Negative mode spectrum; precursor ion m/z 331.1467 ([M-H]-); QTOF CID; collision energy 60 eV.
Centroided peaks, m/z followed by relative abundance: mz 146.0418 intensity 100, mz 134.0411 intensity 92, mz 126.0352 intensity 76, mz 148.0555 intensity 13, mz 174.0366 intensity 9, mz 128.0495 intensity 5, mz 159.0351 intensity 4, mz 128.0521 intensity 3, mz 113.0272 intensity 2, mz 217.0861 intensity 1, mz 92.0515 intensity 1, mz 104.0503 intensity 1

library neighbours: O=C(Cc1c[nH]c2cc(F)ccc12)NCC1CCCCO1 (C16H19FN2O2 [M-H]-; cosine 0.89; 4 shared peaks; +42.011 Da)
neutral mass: 332.1536
formula: C18H21FN2O3
precursor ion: C18H20FN2O3-
name: 2-(6-fluoro-1H-indol-1-yl)-N-[(1R,3R)-3-hydroxy-7-oxaspiro[3.5]nonan-1-yl]acetamide
smiles: O=C(Cn1ccc2ccc(F)cc21)NC1CC(O)C12CCOCC2
